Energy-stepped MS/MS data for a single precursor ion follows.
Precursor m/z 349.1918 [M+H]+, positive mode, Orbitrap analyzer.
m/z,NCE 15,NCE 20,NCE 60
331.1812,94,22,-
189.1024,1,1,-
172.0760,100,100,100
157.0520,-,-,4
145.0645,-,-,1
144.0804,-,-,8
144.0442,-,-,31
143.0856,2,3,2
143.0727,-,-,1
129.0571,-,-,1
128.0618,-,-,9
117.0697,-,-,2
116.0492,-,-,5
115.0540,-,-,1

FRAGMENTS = 331.1812 C22H23N2O+, 172.0760 C11H10NO+, 144.0442 C9H6NO+
FORMULA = C22H24N2O2
SMILES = CCn1cc(C(=O)NCC2(C(O)c3ccccc3)CC2)c2ccccc21
